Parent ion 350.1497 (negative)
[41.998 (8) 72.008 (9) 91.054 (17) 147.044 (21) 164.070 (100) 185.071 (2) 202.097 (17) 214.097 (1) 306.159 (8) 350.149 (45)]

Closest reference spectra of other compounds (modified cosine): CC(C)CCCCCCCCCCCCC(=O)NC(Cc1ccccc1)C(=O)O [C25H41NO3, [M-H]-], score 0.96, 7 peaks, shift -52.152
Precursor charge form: [M-H]-
Formulas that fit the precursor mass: C14H22N7O2P (-0.8 ppm), C17H25ClF3NO (-2.0 ppm), C20H21N3O3 (-3.7 ppm), C11H23FN7O3P (-4.1 ppm), C13H26F4NO3P (-4.7 ppm); 27 CHNOPSFCl formulas within 5 ppm
From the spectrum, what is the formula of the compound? C20H21N3O3
Note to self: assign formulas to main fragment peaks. 306.159 C19H20N3O-; 202.097 C11H12N3O-; 164.070 C9H10NO2-; 91.054 C7H7-; 72.008 C2H2NO2-; 41.998 CNO-
Please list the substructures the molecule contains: carboxylic acid, amide, benzene ring, imidazole
Output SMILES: Cn1cnc2cc(CCC(=O)NC(Cc3ccccc3)C(=O)O)ccc21
Instrument: Orbitrap ID-X
CE: merged NCE 20/30/60
